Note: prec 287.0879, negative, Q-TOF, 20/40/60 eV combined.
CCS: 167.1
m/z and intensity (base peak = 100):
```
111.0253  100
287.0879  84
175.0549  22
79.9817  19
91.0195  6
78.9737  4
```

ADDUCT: [M-H]-
NEUTRAL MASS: 288.0944
FORMULA: C12H17FN2O3S
GROUPS: tertiary amine, sulfonamide, benzene ring, pyrrolidine, aryl fluoride
SMILES: NS(=O)(=O)C1CCN(CCOc2ccc(F)cc2)C1
NAME: 1-[2-(4-fluorophenoxy)ethyl]pyrrolidine-3-sulfonamide
